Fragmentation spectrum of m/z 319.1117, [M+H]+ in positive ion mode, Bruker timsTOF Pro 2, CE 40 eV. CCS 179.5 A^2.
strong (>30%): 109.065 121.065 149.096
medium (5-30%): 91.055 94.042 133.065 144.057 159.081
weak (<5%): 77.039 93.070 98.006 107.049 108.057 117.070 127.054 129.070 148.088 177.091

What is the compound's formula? C16H18N2O3S
Canonical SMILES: COc1ccc(C2(C(=O)NCc3nccs3)CC(O)C2)cc1
